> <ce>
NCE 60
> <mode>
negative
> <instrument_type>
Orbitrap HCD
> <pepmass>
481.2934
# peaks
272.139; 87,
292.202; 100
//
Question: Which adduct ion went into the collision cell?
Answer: [M-H]-
Question: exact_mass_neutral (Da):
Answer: 482.3005
Question: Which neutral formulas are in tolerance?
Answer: C26H38N6O3 (+0.3 ppm), C23H42ClF3N4O (+1.6 ppm), C20H44Cl2N8O (-1.7 ppm), C31H40F2O2 (+2.2 ppm); 52 CHNOPSFCl formulas within 5 ppm
Question: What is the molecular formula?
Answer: C26H38N6O3
Question: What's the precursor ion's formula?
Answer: C26H37N6O3-
Question: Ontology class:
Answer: Amino acids, peptides, and analogues
Question: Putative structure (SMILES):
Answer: NC(=O)C(Cc1ccccc1)NC(=O)C(CCCN=C(N)N)NC(=O)C12CC3CC(CC(C3)C1)C2
